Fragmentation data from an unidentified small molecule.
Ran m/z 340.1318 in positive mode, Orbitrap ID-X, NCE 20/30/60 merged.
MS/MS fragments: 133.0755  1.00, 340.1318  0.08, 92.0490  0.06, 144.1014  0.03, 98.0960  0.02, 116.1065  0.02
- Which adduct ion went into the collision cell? [M+H]+
- Which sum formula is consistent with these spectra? C15H21N3O4S
- Predicted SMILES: c12ccccc1N(C)S(=O)(=O)N2CC(=O)N1CC(C)OC(C)C1
